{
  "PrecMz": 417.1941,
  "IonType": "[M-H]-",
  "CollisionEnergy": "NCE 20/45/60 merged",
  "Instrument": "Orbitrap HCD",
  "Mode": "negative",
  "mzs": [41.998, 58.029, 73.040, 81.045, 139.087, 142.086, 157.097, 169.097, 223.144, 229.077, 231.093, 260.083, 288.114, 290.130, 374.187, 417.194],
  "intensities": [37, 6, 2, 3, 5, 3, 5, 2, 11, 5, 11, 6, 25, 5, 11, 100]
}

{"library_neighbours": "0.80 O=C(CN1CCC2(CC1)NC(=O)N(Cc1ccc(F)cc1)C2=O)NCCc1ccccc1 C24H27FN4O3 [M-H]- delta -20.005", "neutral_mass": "418.2016", "candidate_formulas": "C21H27FN4O4 (-0.6 ppm), C13H31FN6O6S (+0.9 ppm), C16H36ClFN4OS2 (+2.6 ppm), C24H26F4N2 (-4.4 ppm); 62 CHNOPSFCl formulas within 5 ppm", "formula": "C21H27FN4O4", "precursor_ion": "C21H26FN4O4-", "fragments": "374.187 C20H25FN3O3-, 223.144 C12H19N2O2-, 41.998 CNO-", "neutral_losses": "CHNO (isocyanic acid) to 374.187", "diagnostic_ions": "41.998 = cyanate", "smiles": "O=C(CN1CCC2(CC1)NC(=O)N(Cc1ccc(F)cc1)C2=O)NCC1CCCO1"}
